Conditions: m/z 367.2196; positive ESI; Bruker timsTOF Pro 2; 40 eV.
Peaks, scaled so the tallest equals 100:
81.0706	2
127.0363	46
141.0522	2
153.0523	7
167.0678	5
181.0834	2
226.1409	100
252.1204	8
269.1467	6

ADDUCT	[M+H]+
FORMULA	C20H28F2N2O2
GROUPS	alcohol, urea, benzene ring, piperidine, aryl fluoride
NAME	4-[2-(2,4-difluorophenyl)ethyl]-N-[(1r,4r)-4-hydroxycyclohexyl]piperidine-1-carboxamide
SMILES	O=C(NC1CCC(O)CC1)N1CCC(CCc2ccc(F)cc2F)CC1
